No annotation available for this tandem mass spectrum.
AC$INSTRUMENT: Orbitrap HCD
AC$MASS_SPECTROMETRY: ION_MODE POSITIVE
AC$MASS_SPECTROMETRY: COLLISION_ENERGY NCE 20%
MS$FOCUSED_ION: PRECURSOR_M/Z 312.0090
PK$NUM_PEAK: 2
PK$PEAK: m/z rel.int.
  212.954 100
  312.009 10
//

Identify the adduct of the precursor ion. [M+H]+
Exact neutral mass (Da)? 311.0018
Which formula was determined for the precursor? C10H11BrN5O2+
Major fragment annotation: 212.954 C8H6BrO2+
What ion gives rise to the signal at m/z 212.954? C8H6BrO2+
The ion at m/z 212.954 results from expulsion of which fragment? C2H5N5
Elemental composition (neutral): C10H10BrN5O2
What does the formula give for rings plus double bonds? 8
Functional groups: amide, methoxy, benzene ring, aryl bromide
What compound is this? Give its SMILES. COc1ccc(Br)cc1C(=O)Nc1nnn(C)n1
